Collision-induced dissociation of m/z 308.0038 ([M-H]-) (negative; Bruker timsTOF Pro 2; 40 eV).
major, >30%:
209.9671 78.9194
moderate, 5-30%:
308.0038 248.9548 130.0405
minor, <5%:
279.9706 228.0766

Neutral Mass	309.0113
Formula	C12H12BrN3O2
Diagnostic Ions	78.9194 = bromide
Name	N-{4-bromo-1H-pyrrolo[2,3-b]pyridin-6-yl}oxolane-2-carboxamide
Smiles	O=C(Nc1cc(Br)c2cc[nH]c2n1)C1CCCO1
